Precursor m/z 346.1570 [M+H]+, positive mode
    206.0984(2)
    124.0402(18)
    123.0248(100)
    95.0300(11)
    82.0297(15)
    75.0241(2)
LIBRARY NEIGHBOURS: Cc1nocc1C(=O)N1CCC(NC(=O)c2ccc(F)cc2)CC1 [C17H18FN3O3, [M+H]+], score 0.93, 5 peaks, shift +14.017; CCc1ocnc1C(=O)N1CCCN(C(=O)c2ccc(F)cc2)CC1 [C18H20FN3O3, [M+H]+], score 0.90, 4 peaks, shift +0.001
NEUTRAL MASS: 345.1489
FORMULA: C18H20FN3O3
SMILES: Cc1noc(C)c1C(=O)NC1CCN(C(=O)c2ccccc2F)CC1
NAME: N-[1-(2-fluorobenzoyl)piperidin-4-yl]-3,5-dimethyl-1,2-oxazole-4-carboxamide
INSTRUMENT: Bruker timsTOF Pro 2
COLLISION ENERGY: 40 eV
CCS: 184.4
